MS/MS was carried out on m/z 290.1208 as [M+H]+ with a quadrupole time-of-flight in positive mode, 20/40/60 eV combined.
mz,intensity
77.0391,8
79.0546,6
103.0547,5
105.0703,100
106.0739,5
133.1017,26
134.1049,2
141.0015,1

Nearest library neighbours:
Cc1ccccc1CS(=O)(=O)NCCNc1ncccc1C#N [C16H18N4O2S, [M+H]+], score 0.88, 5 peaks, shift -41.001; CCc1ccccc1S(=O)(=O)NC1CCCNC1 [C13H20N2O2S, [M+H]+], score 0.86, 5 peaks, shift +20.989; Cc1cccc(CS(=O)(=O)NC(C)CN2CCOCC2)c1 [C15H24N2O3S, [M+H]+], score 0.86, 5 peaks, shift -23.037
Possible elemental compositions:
C16H19NO2S (-0.4 ppm), C11H14F3N5O (-5.3 ppm), C16H16FNO3 (+7.3 ppm), C13H21Cl2N3 (+7.9 ppm); 27 CHNOPSFCl formulas within 10 ppm
Predicted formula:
C16H19NO2S
Canonical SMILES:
Cc1ccccc1CC(C)NS(=O)(=O)c1ccccc1
